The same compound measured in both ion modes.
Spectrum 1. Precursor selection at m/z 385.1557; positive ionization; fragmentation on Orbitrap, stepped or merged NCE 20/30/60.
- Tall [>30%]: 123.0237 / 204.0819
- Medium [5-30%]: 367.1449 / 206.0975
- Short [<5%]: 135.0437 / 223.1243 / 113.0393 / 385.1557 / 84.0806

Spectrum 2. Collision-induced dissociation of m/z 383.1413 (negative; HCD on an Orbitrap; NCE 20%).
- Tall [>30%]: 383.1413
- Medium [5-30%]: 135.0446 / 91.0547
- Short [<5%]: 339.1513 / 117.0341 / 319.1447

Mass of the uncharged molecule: 384.1484 from 385.1557 as [M+H]+, 384.1486 from 383.1413 as [M-H]-.
formula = C21H21FN2O4
fragments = from the [M-H]- precursor, 339.1513 C20H20FN2O2-, 135.0446 C8H7O2-, 91.0547 C7H7-
smiles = O=C(Cc1cccc(C(=O)O)c1)NC1CCN(C(=O)c2ccccc2F)CC1
